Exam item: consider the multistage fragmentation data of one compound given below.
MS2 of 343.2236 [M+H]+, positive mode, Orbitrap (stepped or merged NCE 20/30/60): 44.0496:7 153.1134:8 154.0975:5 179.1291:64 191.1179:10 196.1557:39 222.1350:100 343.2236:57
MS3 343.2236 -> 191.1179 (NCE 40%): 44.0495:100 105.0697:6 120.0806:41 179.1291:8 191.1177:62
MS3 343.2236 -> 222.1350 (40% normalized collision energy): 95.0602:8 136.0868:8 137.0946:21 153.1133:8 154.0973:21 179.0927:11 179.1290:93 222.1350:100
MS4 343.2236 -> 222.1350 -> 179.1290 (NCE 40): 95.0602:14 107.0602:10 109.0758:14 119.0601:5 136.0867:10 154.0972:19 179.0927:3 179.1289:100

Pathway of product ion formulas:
C18H27N6O+ -(C7H12N4)-> C11H15N2O+
C18H27N6O+ -(C8H11N)-> C10H16N5O+ -(CHNO)-> C9H15N4+
formula: C18H26N6O
smiles: Cc1cc(N(C)C)nc(NCCNC(=O)Nc2ccc(C)c(C)c2)n1
